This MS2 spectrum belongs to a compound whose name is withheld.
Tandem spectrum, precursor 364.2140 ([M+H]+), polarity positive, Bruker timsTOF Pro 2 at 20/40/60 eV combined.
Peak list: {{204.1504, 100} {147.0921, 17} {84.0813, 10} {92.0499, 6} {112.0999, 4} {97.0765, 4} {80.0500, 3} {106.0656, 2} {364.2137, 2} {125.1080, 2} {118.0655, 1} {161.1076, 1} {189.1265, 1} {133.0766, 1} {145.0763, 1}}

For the [M+H]+ case the neutral comes to 364.2140 - 1.0073 = 363.2067 Da.
Elemental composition C21H25N5O (+2.2 ppm, RDBE 12), picked from 30 formulas within 10 ppm.
Main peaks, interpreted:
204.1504 C12H18N3+, loss of C9H8N2O
147.0921 C9H11N2+, loss of C12H15N3O
112.0999 C6H12N2+, loss of C15H14N3O
92.0499 C6H6N+, loss of C15H20N4O
84.0813 C5H10N+, loss of C16H16N4O
Spectrum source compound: Cc1ccc(-c2noc(C(C)N3CCN(Cc4ccncc4)CC3)n2)cc1, C21H25N5O.
